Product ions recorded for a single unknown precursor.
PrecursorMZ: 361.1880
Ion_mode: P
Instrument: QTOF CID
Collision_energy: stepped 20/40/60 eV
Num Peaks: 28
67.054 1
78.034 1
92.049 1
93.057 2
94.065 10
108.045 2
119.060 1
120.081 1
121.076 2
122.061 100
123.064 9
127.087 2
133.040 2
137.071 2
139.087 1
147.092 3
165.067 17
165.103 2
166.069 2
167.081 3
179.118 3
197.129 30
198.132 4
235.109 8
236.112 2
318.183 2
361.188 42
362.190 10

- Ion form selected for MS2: [M+H]+
- Give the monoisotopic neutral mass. 360.1798
- Give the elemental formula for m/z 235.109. C12H15N2O3+
- Which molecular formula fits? C18H24N4O4
- Double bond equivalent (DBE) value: 9
- Predicted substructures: amide; methoxy; pyridine; pyrazole
- Annotated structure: COCCn1cc(C2OCCC2C(=O)NCc2ccc(OC)nc2)cn1
